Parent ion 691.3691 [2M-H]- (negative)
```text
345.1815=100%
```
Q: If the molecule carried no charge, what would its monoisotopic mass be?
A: 346.1893
Q: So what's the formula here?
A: C19H26N2O4
Q: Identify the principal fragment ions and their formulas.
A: 345.1815 C19H25N2O4-
Q: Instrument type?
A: Bruker timsTOF Pro 2
Q: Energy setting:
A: 40 eV
Q: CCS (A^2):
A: 261.9
